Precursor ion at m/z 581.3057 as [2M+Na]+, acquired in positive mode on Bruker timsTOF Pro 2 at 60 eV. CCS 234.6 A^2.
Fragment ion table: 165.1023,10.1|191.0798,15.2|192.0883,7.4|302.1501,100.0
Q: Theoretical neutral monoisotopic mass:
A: 279.1583
Q: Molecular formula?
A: C14H21N3O3
Q: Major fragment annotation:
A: 191.0798 C8H12N2NaO2+, 165.1023 C9H13N2O+
Q: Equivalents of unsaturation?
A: 6
Q: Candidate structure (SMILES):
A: C1CCC(=O)N1CCCNC(=O)NC(C)c1ccco1
